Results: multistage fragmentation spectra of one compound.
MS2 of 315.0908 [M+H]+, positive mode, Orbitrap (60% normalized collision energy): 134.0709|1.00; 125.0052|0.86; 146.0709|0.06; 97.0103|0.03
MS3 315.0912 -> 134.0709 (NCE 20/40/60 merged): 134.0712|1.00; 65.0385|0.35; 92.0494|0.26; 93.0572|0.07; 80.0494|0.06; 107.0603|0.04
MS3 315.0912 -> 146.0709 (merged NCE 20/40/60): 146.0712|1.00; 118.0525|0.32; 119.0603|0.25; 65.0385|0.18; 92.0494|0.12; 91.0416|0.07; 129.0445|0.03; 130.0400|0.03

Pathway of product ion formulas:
C15H15N4O2S+ -(C8H7NO2S)-> C7H8N3+
C15H15N4O2S+ -(C7H7NO2S)-> C8H8N3+
formula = C15H14N4O2S
name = N-(1H-1,3-BENZODIAZOL-2-YL)-2-[(3-METHYLTHIOPHEN-2-YL)FORMAMIDO]ACETAMIDE
smiles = Cc1ccsc1C(=O)NCC(=O)Nc1nc2ccccc2[nH]1
